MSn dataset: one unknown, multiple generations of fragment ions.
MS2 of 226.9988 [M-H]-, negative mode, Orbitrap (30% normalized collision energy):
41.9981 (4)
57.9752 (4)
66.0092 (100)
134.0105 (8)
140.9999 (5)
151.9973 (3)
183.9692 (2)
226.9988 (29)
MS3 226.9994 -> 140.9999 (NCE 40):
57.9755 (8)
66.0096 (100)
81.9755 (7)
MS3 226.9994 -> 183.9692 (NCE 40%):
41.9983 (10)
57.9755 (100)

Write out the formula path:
C5H3N6O3S- -(CH3N2)-> C4N4O3S-
Which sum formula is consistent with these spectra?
C5H4N6O3S
Structural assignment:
CSc1nc2nnc([N+](=O)[O-])c(=O)n2[nH]1
Record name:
Riamilovir
